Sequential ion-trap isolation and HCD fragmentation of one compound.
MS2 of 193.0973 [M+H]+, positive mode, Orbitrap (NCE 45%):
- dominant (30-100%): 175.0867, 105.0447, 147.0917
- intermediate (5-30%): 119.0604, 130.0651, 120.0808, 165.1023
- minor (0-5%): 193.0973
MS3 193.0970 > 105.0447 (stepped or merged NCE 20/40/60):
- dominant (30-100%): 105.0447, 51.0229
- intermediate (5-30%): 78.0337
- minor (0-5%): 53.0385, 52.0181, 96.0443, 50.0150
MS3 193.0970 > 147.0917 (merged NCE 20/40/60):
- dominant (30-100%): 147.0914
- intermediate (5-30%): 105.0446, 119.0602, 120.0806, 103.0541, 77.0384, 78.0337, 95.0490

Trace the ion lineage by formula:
C10H13N2O2+ -(C4H8O2)-> C6H5N2+
C10H13N2O2+ -(CH2O2)-> C9H11N2+
Assigned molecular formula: C10H12N2O2. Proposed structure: Nc1nc2c(cc1C(=O)O)CCCC2.
